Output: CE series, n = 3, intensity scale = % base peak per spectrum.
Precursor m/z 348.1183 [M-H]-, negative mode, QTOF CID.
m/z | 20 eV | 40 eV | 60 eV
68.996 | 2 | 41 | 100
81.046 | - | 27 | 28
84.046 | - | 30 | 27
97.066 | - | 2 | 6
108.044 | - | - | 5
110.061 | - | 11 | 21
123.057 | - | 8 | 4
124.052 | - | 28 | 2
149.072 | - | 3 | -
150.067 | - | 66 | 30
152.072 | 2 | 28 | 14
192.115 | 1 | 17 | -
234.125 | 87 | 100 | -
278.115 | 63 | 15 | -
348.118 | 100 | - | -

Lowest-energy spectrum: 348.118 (C14H17F3N3O4-) on top. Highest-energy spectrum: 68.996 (CF3-) on top.
- Note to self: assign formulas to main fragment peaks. 278.115 C13H16N3O4-, 192.115 C10H14N3O-, 152.072 C8H10NO2-, 150.067 C7H8N3O-, 124.052 C5H6N3O-, 110.061 C6H8NO-, 84.046 C4H6NO-, 81.046 C4H5N2-
- Write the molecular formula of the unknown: C14H18F3N3O4
- What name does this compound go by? 1-methyl-5-[4-(1,1,1-trifluoro-2-hydroxypropan-2-yl)piperidine-1-carbonyl]-1H-pyrazole-4-carboxylic acid
- SMILES: Cn1ncc(C(=O)O)c1C(=O)N1CCC(C(C)(O)C(F)(F)F)CC1
